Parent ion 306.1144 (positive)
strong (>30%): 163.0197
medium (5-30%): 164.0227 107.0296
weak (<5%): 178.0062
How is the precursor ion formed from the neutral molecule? [M+H]+
So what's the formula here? C16H16FNO4
Label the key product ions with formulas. 163.0197 C9H4FO2+; 107.0296 C7H4F+
Determine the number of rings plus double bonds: 9
Groups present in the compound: carboxylic acid; amide; benzene ring; furan; aryl fluoride
Connectivity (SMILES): CC(CN(C(=O)c1cc2cc(F)ccc2o1)C1CC1)C(=O)O
Which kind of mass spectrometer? Bruker timsTOF Pro 2
Collision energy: 40 eV
CCS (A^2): 166.9
